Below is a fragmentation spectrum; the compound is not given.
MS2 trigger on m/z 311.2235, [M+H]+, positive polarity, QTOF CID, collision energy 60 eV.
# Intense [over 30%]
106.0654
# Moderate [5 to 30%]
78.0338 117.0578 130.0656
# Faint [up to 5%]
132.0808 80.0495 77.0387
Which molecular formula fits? C19H26N4
Q: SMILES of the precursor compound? CC(c1ccccn1)N(C)CC1CCN(C)C1c1cccnc1
